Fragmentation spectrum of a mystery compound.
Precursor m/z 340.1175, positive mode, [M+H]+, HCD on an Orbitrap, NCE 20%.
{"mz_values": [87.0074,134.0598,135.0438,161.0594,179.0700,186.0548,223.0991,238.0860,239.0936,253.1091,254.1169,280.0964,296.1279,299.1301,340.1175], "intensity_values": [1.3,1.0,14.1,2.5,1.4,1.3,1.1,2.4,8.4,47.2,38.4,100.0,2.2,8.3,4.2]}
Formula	C19H17NO5
Smiles	COc1ccc(-c2noc(CC(=O)O)c2-c2ccc(OC)cc2)cc1
Name	mofezolac
